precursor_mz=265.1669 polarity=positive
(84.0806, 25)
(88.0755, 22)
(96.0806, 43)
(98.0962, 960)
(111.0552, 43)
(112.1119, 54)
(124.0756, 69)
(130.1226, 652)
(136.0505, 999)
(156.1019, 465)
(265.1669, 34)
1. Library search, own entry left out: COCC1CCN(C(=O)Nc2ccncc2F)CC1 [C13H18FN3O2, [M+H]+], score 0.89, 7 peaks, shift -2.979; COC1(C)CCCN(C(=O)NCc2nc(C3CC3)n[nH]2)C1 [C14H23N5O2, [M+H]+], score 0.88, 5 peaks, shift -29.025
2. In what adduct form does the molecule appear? [M+H]+
3. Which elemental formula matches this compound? C13H20N4O2
4. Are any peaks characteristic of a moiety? 84.0806 = tetrahydropyridinium (piperidine type)
5. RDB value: 6
6. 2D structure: COC1(C)CCCN(C(=O)Nc2ccnnc2C)C1
7. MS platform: Orbitrap ID-X
8. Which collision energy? NCE 30
